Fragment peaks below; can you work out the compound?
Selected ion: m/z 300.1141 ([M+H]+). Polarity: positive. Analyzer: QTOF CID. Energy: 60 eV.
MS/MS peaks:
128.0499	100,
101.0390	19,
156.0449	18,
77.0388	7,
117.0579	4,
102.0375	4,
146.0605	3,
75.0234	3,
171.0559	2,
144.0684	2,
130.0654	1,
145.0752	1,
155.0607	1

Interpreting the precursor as [M+H]+ gives M = 300.1141 - 1.0073, i.e. 299.1068 Da.
34 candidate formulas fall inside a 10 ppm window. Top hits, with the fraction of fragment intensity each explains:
C16H14FN3O2 -0.6 ppm, 97%
C19H13N3O +3.2 ppm, 97%
C9H11F2N9O +4.6 ppm, 97%
C16H17N3OS -8.1 ppm, 99%
Fragment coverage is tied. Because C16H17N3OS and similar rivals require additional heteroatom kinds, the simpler C19H13N3O is chosen (+3.2 ppm; RDBE 15).
Observed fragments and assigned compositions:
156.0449 C10H6NO+, loss of C9H8N2
128.0499 C9H6N+, loss of C10H8N2O
77.0388 C6H5+, loss of C13H9N3O; phenyl
Substructures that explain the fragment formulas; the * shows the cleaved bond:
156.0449 *C(=O)c1cccc2cccnc12
The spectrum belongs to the C19H13N3O compound n1cccc2c(NC(=O)c3cccc4cccnc34)cccc12.
